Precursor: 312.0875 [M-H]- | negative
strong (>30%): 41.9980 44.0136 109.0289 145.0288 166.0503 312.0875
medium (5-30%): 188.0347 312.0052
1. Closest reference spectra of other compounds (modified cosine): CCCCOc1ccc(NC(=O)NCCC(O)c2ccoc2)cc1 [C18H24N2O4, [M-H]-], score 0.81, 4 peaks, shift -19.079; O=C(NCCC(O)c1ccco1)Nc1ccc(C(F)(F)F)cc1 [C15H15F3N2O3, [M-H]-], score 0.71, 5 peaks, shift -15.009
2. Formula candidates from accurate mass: C17H15NO5 (-0.8 ppm), C12H18F3NO3S (-3.7 ppm), C11H24NO3PS2 (+4.0 ppm), C8H14F3N7OS (+4.8 ppm); 26 CHNOPSFCl formulas within 5 ppm
3. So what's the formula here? C17H15NO5
4. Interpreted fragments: 188.0347 C10H6NO3-, 166.0503 C8H8NO3-, 145.0288 C9H5O2-, 109.0289 C6H5O2-, 44.0136 CH2NO-, 41.9980 CNO-
5. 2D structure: O=C(NCCC(O)c1ccco1)c1cc(=O)c2ccccc2o1
6. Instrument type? Orbitrap ID-X
7. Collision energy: 20% (normalized)
